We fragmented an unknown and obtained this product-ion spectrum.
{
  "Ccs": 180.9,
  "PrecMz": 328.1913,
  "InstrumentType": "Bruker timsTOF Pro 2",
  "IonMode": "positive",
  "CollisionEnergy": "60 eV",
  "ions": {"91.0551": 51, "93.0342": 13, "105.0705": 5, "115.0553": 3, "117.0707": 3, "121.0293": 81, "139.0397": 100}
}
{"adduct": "[M+H]+", "formula": "C20H25NO3", "groups": "amide, alcohol, benzene ring, piperidine, furan", "smiles": "Cc1oc(C(=O)N2CCC(C)(C)C(c3ccccc3)C2)cc1CO"}
